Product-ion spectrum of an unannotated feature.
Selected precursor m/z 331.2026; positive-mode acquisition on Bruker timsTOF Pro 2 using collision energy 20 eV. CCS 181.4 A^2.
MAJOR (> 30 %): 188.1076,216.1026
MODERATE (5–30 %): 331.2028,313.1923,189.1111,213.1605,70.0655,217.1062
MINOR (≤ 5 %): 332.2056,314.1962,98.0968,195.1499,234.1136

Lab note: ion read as [M+H]+, so M = 331.2026 - 1.0073 = 330.1953 Da.
Even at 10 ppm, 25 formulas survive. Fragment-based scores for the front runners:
C10H28FN6O3P +2.6 ppm, 89%
C19H26N2O3 +3.0 ppm, 89%
C9H24F2N8O3 +4.2 ppm, 89%
Result: C19H26N2O3 (+3.0 ppm, RDBE 8). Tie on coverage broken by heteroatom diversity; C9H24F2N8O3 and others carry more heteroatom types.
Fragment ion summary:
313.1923 C19H25N2O2+, loss of water (H2O)
216.1026 C13H14NO2+, loss of C6H13NO
213.1605 C11H21N2O2+, loss of C8H6O
188.1076 C12H14NO+, loss of C7H13NO2
70.0655 C4H8N+, loss of C15H19NO3; pyrrolinium (proline/pyrrolidine immonium)
Bond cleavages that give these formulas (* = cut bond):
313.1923 *CC1(CNC(=O)C2CCCN2C(=O)Cc2ccccc2)CCC1
216.1026 *C(=O)C1CCCN1C(=O)Cc1ccccc1
213.1605 *N1CCCC1C(=O)NCC1(CO)CCC1
188.1076 *C1CCCN1C(=O)Cc1ccccc1
Output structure O=C(NCC1(CO)CCC1)C1CCCN1C(=O)Cc1ccccc1, formula C19H26N2O3.
